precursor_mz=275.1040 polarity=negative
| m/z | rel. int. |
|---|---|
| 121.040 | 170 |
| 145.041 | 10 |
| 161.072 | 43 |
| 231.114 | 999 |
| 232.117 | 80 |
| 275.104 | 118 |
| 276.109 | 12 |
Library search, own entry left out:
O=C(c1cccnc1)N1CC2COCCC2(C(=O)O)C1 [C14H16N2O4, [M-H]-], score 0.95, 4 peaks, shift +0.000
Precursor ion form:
[M-H]-
Q: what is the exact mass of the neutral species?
276.1110
Neutral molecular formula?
C14H16N2O4
Parent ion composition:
C14H15N2O4-
Assign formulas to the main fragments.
231.114 C13H15N2O2-, 161.072 C9H9N2O-, 121.040 C6H5N2O-
What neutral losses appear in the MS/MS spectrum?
CO2 (carbon dioxide) to 231.114
SMILES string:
O=C(O)c1ccc(C(=O)NC2COC3(CCC3)C2)nc1
Instrument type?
Bruker timsTOF Pro 2
Energy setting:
stepped 20/40/60 eV
CCS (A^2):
175.5
